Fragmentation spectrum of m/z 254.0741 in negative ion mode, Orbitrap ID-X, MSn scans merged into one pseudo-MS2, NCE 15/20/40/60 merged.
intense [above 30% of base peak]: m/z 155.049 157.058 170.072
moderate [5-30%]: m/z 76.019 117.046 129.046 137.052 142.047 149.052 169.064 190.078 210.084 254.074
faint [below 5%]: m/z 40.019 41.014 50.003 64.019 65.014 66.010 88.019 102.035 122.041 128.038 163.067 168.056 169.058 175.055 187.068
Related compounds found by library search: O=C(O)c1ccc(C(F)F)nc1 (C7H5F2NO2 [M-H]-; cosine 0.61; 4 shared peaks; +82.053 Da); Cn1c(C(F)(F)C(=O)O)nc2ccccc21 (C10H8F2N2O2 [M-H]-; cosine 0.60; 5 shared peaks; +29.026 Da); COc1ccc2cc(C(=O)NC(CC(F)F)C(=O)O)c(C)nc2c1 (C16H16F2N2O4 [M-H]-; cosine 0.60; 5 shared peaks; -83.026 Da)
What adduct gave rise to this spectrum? [M-H]-
Identify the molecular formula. C11H11F2N3O2
Fragment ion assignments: 210.084 C10H10F2N3-; 170.072 C10H8N3-; 155.049 C9H5N3-
Neutral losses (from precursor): CO2 (carbon dioxide) to 210.084
Total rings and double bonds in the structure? 7
SMILES: n1(CC(=O)O)nc(C)c2c(C(F)F)cc(C)nc21
